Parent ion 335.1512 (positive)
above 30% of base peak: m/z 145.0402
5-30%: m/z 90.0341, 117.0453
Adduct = [M+H]+
Candidate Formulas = C19H18N4O2 (+2.8 ppm), C15H26O6S (-3.3 ppm), C12H23N4O5P (+9.9 ppm); 55 CHNOPSFCl formulas within 10 ppm
Formula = C19H18N4O2
Precursor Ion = C19H19N4O2+
Fragments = 145.0402 C8H5N2O+, 117.0453 C7H5N2+, 90.0341 C6H4N+
Name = N-methyl-N-(2-oxo-1-phenylpyrrolidin-3-yl)-1H-indazole-7-carboxamide
Smiles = c1(N2CCC(N(C)C(=O)c3cccc4cn[nH]c34)C2=O)ccccc1
Instrument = Bruker timsTOF Pro 2
Collision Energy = 40 eV
Ccs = 179.8
